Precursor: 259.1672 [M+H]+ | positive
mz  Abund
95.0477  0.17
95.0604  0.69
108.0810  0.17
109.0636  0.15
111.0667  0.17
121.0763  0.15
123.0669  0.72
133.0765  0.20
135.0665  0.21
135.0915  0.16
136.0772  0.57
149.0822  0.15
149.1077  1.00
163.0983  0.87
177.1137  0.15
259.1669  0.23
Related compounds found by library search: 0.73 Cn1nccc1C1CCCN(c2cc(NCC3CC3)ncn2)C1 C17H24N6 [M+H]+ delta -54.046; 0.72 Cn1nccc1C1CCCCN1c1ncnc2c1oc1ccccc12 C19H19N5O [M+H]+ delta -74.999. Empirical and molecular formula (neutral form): C13H18N6. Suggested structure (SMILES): Cn1nccc1C1CCCN(c2cc(N)ncn2)C1. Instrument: Bruker timsTOF Pro 2. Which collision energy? 40 eV. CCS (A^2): 158.2.
